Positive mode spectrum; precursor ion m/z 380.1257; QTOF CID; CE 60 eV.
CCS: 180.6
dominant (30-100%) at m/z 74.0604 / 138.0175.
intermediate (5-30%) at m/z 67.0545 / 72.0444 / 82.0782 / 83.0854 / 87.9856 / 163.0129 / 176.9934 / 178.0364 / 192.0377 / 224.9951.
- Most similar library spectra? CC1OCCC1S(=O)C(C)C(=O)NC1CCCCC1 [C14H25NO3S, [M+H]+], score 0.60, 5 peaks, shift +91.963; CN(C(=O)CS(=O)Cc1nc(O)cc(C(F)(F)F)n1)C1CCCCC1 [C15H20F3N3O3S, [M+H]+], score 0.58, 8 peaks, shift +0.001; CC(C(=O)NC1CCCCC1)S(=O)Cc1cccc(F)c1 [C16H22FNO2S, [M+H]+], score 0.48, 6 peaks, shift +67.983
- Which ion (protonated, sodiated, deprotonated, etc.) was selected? [M+H]+
- Mass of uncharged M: 379.1177
- What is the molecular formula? C15H20F3N3O3S
- Groups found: amide; pyrimidine; trifluoromethyl
- Proposed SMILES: CC(C(=O)NC1CCCCC1)S(=O)Cc1nc(O)cc(C(F)(F)F)n1
